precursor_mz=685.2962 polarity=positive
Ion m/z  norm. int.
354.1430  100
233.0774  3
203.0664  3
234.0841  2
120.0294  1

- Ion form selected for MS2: [2M+Na]+
- Molecular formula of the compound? C17H21N3O4
- Note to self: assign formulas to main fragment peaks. 354.1430 C17H21N3NaO4+
- Give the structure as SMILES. Cc1nnc(C2COCCN2C(=O)COc2c(C)cccc2C)o1
- Instrument: Bruker timsTOF Pro 2
- Which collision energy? 40 eV
- CCS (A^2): 253.4
